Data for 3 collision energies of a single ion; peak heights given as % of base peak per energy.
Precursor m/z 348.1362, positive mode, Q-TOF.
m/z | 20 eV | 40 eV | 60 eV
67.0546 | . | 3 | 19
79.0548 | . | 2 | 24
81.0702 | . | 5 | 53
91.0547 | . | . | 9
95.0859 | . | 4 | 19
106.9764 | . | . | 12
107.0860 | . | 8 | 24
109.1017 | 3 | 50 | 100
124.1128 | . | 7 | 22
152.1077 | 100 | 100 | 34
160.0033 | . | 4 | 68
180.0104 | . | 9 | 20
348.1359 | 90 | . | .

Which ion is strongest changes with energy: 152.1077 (C9H14NO+) at the low end, 109.1017 (C8H13+) at the high end.
- Which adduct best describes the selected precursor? [M+H]+
- Assign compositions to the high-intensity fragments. 180.0104 C6H5F3NS+, 152.1077 C9H14NO+, 124.1128 C8H14N+, 109.1017 C8H13+, 107.0860 C8H11+, 95.0859 C7H11+, 81.0702 C6H9+, 79.0548 C6H7+
- Identify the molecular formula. C15H20F3N3OS
- Proposed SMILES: C(Cc1nc(C(F)(F)F)cs1)NC(=O)N1CCC2CCCCC21
